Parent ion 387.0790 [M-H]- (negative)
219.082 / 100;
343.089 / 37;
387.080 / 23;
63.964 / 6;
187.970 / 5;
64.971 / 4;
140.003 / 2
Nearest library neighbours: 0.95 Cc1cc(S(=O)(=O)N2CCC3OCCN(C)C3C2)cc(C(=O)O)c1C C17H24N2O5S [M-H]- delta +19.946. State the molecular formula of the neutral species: C16H21ClN2O5S. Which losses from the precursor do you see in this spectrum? CO2 (carbon dioxide) to 343.089. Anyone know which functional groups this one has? carboxylic acid, tertiary amine, sulfonamide, benzene ring, piperidine, morpholine, aryl chloride. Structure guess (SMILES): Cc1c(C(=O)O)cc(Cl)cc1S(=O)(=O)N1CCC2OCCN(C)C2C1. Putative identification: 5-chloro-2-methyl-3-({4-methyl-octahydro-2H-pyrido[4,3-b][1,4]oxazin-6-yl}sulfonyl)benzoic acid. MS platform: Bruker timsTOF Pro 2. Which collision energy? 20/40/60 eV combined. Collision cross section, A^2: 185.9.
